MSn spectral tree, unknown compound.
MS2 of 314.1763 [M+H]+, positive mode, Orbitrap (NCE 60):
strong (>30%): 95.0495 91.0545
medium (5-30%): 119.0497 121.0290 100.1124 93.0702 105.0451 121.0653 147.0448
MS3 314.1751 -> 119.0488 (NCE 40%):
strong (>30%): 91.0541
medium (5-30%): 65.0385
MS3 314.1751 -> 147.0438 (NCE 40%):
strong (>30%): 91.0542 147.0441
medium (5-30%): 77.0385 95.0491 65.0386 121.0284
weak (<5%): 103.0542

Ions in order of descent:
C19H24NO3+ -(C11H17NO2)-> C8H7O+
C19H24NO3+ -(C10H17NO)-> C9H7O2+
{"formula": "C19H23NO3", "smiles": "CCN(CC)C(=O)c1ccccc1OCCOc1ccccc1"}
